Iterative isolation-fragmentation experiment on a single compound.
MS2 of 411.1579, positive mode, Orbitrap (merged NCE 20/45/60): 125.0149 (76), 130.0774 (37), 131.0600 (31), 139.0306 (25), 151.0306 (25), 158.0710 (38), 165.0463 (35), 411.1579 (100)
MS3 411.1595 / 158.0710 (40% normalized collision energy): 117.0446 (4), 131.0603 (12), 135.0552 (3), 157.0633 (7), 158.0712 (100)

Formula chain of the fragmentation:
C22H24ClN4O2+, minus C13H16ClNO2 gives C9H8N3+
ADDUCT	[M+H]+
FORMULA	C22H23ClN4O2
SMILES	C1COCCC1(C(=O)NCc1cccnc1-n1ccnc1C)c1ccccc1Cl
